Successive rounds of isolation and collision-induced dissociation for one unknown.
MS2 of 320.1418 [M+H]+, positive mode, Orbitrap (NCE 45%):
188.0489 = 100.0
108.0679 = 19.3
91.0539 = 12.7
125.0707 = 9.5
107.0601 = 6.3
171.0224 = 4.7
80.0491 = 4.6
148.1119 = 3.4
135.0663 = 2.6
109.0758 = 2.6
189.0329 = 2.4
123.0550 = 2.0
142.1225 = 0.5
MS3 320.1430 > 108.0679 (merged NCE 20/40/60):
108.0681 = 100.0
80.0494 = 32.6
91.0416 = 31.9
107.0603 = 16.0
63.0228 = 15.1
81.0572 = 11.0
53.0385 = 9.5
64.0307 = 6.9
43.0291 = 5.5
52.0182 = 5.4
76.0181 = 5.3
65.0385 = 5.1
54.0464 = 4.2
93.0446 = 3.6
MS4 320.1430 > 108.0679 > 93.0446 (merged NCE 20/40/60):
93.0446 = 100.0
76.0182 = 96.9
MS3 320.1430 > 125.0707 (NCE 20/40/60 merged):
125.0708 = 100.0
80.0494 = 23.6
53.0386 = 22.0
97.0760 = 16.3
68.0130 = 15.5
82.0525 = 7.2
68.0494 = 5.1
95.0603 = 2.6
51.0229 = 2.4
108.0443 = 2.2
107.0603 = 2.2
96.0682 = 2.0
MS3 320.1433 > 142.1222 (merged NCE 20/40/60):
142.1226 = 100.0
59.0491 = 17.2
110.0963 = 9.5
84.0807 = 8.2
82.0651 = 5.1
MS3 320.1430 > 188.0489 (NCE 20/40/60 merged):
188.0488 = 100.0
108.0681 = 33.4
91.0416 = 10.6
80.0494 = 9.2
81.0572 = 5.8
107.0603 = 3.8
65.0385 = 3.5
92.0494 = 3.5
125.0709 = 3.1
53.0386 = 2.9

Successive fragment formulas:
C16H22N3O2S+ -(C10H14NO2S)-> C6H8N2+ -(CH3)-> C5H5N2+
C16H22N3O2S+ -(C10H12)-> C6H10N3O2S+
Anyone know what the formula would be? C16H21N3O2S
Structure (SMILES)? Cc1cc(S(=O)(=O)NC(C)CCc2ccccc2)cnc1N
